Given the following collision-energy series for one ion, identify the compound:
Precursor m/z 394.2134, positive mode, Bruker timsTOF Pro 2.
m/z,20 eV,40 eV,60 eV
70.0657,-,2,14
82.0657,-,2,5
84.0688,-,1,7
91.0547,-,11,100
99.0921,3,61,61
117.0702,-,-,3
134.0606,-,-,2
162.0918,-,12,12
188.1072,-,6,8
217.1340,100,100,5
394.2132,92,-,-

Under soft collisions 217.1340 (C13H17N2O+) leads; under hard collisions 91.0547 (C7H7+) leads.
What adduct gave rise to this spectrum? [M+H]+. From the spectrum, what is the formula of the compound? C23H27N3O3. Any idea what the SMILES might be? O=C(Cc1ccccc1)N1CCN(CCC(=O)N2CCOc3ccccc32)CC1.
